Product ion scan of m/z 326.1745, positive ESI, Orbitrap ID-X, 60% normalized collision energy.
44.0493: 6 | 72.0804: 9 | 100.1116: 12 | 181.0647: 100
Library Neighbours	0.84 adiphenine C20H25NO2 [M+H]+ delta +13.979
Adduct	[M+H]+
Formula	C20H23NO3
Smiles	CCN(CC)CCOC(=O)C1c2ccccc2Oc2ccccc21
